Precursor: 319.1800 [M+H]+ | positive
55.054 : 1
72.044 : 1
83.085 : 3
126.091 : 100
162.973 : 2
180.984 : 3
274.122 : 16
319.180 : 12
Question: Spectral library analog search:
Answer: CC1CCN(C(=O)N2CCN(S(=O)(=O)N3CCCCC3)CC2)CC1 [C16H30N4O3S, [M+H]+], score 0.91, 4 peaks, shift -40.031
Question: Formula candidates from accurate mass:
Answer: C13H26N4O3S (+0.5 ppm), C21H22N2O (-1.5 ppm), C13H24ClFN6 (-2.4 ppm), C15H27ClF4 (-3.2 ppm); 10 CHNOPSFCl formulas within 5 ppm
Question: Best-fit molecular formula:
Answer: C13H26N4O3S
Question: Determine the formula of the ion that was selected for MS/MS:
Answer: C13H27N4O3S+
Question: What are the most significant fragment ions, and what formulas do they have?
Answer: 274.122 C11H20N3O3S+, 126.091 C7H12NO+
Question: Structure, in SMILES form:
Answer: CC1CCN(C(=O)N2CCN(S(=O)(=O)N(C)C)CC2)CC1
Question: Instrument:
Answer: Orbitrap ID-X
Question: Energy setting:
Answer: NCE 20
